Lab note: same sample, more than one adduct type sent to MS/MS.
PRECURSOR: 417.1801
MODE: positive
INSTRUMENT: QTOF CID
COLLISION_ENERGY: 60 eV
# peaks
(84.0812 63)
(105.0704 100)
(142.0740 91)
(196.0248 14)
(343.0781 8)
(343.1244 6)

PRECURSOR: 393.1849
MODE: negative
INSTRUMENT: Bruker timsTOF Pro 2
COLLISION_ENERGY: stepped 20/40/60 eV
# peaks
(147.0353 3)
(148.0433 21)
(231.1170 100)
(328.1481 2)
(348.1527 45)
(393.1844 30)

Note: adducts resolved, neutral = 394.1909 from 417.1801 as [M+Na]+; 394.1922 from 393.1849 as [M-H]-.
From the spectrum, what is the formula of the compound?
C20H30N2O4S
Annotate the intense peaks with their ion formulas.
from the [M+Na]+ precursor, 105.0704 C8H9+; 84.0812 C5H10N+
Tentative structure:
O=S(=O)(NC1CCCC1)C1CCCN(C(=O)Cc2cccc(COC)c2)C1
